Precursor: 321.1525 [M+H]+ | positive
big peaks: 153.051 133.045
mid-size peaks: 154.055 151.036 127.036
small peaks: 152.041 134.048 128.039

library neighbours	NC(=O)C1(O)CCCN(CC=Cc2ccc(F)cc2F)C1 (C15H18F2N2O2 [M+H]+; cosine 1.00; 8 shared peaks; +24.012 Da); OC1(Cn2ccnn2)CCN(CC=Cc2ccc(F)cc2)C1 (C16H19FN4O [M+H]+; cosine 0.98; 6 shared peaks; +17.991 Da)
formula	C16H18F2N4O
smiles	c1cn(CC2(O)CCN(CC=Cc3ccc(F)cc3F)C2)nn1
instrument	Bruker timsTOF Pro 2
collision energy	40 eV
ccs	177.0
